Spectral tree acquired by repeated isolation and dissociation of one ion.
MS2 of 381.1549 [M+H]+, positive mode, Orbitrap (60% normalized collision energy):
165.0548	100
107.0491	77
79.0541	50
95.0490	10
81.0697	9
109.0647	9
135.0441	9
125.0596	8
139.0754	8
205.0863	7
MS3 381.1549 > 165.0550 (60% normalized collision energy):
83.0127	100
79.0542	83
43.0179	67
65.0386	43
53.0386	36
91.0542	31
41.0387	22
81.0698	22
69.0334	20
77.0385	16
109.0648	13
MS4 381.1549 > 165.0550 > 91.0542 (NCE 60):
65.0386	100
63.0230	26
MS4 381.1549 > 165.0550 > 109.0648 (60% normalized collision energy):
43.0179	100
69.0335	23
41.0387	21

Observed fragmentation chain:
C19H25O8+ -(C10H16O5)-> C9H9O3+ -(C2H2O3)-> C7H7+
C19H25O8+ -(C10H16O5)-> C9H9O3+ -(C2O2)-> C7H9O+
Question: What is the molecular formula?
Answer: C19H24O8
Question: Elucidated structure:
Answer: C1(=O)C(C)=C(Oc2cc(C)c(C(=O)OC)c(O)c2C)C(O)C(C)(OC)C1O
Question: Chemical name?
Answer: methyl 4-(4,6-dihydroxy-5-methoxy-2,5-dimethyl-3-oxocyclohexen-1-yl)oxy-2-hydroxy-3,6-dimethylbenzoate
